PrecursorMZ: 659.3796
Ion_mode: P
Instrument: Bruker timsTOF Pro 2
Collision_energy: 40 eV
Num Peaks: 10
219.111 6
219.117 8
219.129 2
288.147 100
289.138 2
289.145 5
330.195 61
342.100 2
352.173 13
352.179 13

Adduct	[2M+H]+
Formula	C17H23N5O2
Fragments	288.147 C14H18N5O2+
Rdbe	9
Name	2-(propan-2-yloxy)-6-{3-[(1H-1,2,4-triazol-1-yl)methyl]piperidine-1-carbonyl}pyridine
Smiles	CC(C)Oc1cccc(C(=O)N2CCCC(Cn3cncn3)C2)n1
